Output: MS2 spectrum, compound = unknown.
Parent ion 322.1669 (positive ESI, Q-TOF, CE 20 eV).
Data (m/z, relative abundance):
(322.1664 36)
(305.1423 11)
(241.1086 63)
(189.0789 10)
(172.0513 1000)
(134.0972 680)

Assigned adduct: [M+H]+. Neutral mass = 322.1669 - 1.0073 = 321.1596 Da.
Considering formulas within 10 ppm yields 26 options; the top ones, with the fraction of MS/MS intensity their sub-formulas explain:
C10H21ClFN9 +1.2 ppm, 100%
C18H19N5O +2.1 ppm, 100%
C16H24N3O2P -3.1 ppm, 100%
C13H19F4N5 +6.1 ppm, 100%
C17H23NO5 +6.2 ppm, 100%
Tie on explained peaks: C18H19N5O vs C13H19F4N5. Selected C18H19N5O at +2.1 ppm, RDBE 12.
Top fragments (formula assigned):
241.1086 C13H13N4O+, loss of C5H7N
172.0513 C9H6N3O+, loss of C9H14N2
134.0972 C9H12N+, loss of C9H8N4O
Candidate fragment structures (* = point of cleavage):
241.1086 *C1CCCN1C(=O)c1ccc(-c2ncn[nH]2)cc1
172.0513 *C(=O)c1ccc(-c2ncn[nH]2)cc1
134.0972 *CCCC(*)c1cccn1C
The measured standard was 5-{4-[2-(1-methyl-1H-pyrrol-2-yl)pyrrolidine-1-carbonyl]phenyl}-1H-1,2,4-triazole (C18H19N5O), SMILES Cn1cccc1C1CCCN1C(=O)c1ccc(-c2ncn[nH]2)cc1.
Alternative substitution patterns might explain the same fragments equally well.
